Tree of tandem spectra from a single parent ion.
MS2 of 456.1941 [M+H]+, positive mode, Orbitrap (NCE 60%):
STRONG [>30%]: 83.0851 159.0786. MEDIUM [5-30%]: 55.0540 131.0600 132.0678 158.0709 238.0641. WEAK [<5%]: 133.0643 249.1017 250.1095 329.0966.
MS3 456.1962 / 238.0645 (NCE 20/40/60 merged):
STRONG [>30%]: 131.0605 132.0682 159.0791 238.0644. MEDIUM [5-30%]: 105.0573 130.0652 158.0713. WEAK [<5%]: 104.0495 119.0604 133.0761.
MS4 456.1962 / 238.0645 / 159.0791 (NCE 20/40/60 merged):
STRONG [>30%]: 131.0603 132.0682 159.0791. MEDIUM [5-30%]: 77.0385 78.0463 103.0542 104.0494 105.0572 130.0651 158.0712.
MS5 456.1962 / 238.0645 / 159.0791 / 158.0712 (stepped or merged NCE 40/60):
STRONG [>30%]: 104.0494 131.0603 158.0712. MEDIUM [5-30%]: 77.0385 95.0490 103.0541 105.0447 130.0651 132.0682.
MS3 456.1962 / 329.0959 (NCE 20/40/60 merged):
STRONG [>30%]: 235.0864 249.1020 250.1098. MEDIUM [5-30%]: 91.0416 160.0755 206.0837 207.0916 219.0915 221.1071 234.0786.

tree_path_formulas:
C24H30N3O4S+, minus C14H18O2 gives C10H12N3O2S+
C24H30N3O4S+, minus C7H13NO gives C17H17N2O3S+
1. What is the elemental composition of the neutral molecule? C24H29N3O4S
2. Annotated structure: COc1ccc(C2CC(c3cccc(NS(C)(=O)=O)c3)=NN2C(=O)C2CCCCC2)cc1
